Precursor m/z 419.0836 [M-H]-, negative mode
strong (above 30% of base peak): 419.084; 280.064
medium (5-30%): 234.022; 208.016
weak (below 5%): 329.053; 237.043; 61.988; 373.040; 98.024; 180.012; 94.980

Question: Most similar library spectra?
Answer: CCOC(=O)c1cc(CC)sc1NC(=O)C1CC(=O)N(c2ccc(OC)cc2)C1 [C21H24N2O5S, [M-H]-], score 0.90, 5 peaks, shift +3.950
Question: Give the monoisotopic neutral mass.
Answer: 420.0911
Question: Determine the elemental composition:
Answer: C20H21ClN2O4S
Question: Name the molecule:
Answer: ethyl 2-({[1-(4-chlorophenyl)-5-oxopyrrolidin-3-yl]carbonyl}amino)-4,5-dimethylthiophene-3-carboxylate
Question: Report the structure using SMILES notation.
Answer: CCOC(=O)c1c(NC(=O)C2CC(=O)N(c3ccc(Cl)cc3)C2)sc(C)c1C
Question: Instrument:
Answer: Orbitrap ID-X
Question: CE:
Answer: NCE 20
